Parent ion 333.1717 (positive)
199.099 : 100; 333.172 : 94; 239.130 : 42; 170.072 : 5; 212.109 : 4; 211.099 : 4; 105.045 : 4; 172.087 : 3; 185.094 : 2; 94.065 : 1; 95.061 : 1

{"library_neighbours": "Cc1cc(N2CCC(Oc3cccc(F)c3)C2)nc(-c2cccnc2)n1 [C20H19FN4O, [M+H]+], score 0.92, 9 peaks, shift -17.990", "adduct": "[M+H]+", "neutral_mass": "332.1637", "formula": "C20H20N4O", "fragments": "239.130 C14H15N4+; 211.099 C12H11N4+; 199.099 C11H11N4+; 172.087 C10H10N3+; 170.072 C10H8N3+; 105.045 C6H5N2+", "name": "4-methyl-6-[(3R)-3-phenoxypyrrolidin-1-yl]-2-(pyridin-3-yl)pyrimidine", "smiles": "Cc1cc(N2CCC(Oc3ccccc3)C2)nc(-c2cccnc2)n1", "instrument": "Bruker timsTOF Pro 2", "collision_energy": "20/40/60 eV combined", "ccs": "187.0"}
